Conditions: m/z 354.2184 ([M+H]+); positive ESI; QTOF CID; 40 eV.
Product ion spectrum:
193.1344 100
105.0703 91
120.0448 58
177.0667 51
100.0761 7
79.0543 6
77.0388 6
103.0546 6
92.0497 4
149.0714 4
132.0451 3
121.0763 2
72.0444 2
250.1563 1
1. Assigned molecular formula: C21H27N3O2
2. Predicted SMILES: CCN(CC)C(=O)c1cccc(NC(=O)CNC(C)c2ccccc2)c1
